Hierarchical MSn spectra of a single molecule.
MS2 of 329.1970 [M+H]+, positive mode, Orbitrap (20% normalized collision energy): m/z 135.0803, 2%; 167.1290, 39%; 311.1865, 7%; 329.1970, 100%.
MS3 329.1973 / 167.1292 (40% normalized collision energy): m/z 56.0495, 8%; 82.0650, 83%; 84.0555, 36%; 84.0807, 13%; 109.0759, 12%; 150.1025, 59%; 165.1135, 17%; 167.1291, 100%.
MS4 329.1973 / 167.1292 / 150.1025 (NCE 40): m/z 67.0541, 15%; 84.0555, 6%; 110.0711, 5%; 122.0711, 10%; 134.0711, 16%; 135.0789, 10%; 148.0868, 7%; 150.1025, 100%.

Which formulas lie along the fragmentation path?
C18H25N4O2+, minus C10H10O2 gives C8H15N4+, minus H3N gives C8H12N3+
formula: C18H24N4O2
smiles: CCOc1ccc(CC(=O)N2CCC(c3nncn3C)CC2)cc1
name: 2-(4-ETHOXYPHENYL)-1-[4-(4-METHYL-4H-1,2,4-TRIAZOL-3-YL)PIPERIDIN-1-YL]ETHAN-1-ONE
